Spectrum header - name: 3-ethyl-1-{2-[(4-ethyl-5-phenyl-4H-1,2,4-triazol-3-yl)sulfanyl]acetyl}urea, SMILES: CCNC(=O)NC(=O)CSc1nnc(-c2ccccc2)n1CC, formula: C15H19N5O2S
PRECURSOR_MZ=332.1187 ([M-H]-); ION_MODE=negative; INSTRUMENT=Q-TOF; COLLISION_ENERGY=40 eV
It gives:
147.0151 | 10
159.0682 | 21
172.0881 | 29 C10H10N3-
175.0209 | 25
176.0289 | 63 C8H6N3S-
204.0605 | 100 C10H10N3S-
CCS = 178.2
